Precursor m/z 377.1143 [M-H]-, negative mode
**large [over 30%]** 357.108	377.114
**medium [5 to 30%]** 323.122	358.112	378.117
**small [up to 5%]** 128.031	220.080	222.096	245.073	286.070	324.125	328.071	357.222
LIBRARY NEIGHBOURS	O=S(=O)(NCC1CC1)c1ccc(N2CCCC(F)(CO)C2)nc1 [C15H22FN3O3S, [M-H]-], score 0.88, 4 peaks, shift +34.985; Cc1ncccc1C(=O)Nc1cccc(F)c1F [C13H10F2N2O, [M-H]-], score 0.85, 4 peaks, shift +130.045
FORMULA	C19H20F2N2O2S
GROUPS	amide; benzene ring; thiophene; aryl fluoride
SMILES	CCN(CC(=O)Nc1c(F)cccc1F)C(=O)c1csc2c1CCCC2
INSTRUMENT	Bruker timsTOF Pro 2
COLLISION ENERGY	20 eV
CCS	190.0
